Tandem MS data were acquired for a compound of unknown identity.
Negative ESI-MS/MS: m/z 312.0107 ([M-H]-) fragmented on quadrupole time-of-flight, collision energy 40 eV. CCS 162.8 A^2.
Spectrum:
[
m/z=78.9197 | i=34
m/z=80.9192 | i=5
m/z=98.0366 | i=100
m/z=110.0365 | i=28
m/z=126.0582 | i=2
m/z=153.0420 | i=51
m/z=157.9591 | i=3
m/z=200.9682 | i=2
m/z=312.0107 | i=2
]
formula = C10H12BrN5O2
smiles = Cn1cc(Br)cc1C(=O)NCCc1n[nH]c(=O)[nH]1
